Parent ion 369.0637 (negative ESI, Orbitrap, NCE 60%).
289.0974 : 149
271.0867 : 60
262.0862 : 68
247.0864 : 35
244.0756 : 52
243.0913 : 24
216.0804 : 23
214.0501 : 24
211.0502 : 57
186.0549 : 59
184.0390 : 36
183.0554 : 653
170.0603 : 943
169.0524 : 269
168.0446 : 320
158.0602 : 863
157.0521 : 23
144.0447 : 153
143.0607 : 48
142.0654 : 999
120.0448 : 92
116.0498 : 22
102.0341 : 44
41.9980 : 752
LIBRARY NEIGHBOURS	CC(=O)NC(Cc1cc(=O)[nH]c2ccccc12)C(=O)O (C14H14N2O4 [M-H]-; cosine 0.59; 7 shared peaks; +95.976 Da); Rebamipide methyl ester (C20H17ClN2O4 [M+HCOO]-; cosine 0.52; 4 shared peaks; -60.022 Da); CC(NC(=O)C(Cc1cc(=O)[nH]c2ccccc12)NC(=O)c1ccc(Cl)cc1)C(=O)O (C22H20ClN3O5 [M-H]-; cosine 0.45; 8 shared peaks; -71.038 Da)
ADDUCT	[M-H]-
FORMULA	C19H15ClN2O4
SMILES	O=C(NC(Cc1cc(=O)[nH]c2ccccc12)C(=O)O)c1ccccc1Cl
